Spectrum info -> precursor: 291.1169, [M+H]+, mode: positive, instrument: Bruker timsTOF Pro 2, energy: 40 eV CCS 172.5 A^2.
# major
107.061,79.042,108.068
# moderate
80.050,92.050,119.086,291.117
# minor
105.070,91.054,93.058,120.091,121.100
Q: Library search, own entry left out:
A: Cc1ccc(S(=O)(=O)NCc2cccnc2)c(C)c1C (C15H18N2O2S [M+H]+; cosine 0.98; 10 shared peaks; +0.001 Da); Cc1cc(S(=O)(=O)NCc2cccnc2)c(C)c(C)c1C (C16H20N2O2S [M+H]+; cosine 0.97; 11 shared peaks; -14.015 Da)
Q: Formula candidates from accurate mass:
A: C15H18N2O2S (+2.5 ppm), C9H21Cl2FN4O (+6.8 ppm), C12H22N2O2S2 (-9.1 ppm), C10H16F2N6S (-10.0 ppm); 37 CHNOPSFCl formulas within 10 ppm
Q: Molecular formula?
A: C15H18N2O2S
Q: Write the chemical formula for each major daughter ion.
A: 108.068 C6H8N2+; 107.061 C6H7N2+; 79.042 C5H5N+
Q: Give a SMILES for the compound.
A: Cc1cc(C)c(S(=O)(=O)NCc2cccnc2)cc1C
Q: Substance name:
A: 2,4,5-trimethyl-N-[(pyridin-3-yl)methyl]benzene-1-sulfonamide
